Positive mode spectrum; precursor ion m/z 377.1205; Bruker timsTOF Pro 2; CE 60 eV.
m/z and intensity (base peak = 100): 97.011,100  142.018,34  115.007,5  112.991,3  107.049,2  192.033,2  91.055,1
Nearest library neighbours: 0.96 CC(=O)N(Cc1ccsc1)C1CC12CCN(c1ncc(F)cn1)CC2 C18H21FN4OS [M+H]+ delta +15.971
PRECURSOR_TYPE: [M+H]+
Molecule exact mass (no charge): 376.1125
Which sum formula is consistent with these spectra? C18H21ClN4OS
Which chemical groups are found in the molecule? amide, piperidine, thiophene, pyrimidine, aryl chloride
Output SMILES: CC(=O)N(Cc1ccsc1)C1CC12CCN(c1ncc(Cl)cn1)CC2
